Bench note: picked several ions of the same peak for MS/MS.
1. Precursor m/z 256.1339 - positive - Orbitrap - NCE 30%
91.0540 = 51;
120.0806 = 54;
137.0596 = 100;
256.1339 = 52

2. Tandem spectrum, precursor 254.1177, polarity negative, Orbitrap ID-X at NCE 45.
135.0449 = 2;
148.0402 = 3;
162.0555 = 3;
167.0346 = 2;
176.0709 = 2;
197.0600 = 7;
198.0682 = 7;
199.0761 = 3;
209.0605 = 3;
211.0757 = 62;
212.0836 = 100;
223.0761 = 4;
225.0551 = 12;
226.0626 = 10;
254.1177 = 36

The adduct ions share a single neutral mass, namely 255.1266 from 256.1339 as [M+H]+; 255.1250 from 254.1177 as [M-H]-.
{"formula": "C16H17NO2", "fragments": "from the [M+H]+ precursor, 137.0596 C8H9O2+; 120.0806 C8H10N+; 91.0540 C7H7+", "smiles": "c1ccccc1C1CNCCc2cc(O)c(O)cc21"}
